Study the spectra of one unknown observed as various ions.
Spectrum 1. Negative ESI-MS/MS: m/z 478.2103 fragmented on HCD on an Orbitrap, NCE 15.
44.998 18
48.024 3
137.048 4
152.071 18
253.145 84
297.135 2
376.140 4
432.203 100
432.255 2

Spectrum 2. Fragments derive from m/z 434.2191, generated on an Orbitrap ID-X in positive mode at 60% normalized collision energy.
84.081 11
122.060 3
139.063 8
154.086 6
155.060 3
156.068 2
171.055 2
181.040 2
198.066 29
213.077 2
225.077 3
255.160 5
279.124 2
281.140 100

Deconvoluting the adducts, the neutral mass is 433.2121 from 478.2103 as [M+HCOO]-; 433.2118 from 434.2191 as [M+H]+.
Formula	C24H27N5O3
Fragments	from the [M+H]+ precursor, 281.140 C16H17N4O+, 198.066 C11H8N3O+, 154.086 C8H12NO2+, 139.063 C7H9NO2+, 84.081 C5H10N+
Name	3-(2,4-DIMETHOXYPHENYL)-1-{3-[6-(PIPERIDIN-1-YL)PYRIDAZIN-3-YL]PHENYL}UREA
Smiles	COc1ccc(NC(=O)Nc2cccc(-c3ccc(N4CCCCC4)nn3)c2)c(OC)c1
